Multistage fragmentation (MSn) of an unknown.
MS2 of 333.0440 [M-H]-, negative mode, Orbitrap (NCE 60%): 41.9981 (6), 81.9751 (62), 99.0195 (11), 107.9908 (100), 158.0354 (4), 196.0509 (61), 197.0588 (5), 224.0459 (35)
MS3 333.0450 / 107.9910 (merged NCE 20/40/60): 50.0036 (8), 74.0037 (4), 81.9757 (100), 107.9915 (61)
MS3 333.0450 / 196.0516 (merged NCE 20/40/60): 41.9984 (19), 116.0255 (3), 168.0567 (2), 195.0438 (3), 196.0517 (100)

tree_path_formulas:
C17H9N4O2S-, minus C12H7N3O2 gives C5H2NS-
C17H9N4O2S-, minus C6H3NOS gives C11H6N3O-
{"formula": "C17H10N4O2S", "smiles": "N#Cc1ccsc1C(=O)Nc1ccc2nc(-c3ccco3)[nH]c2c1"}
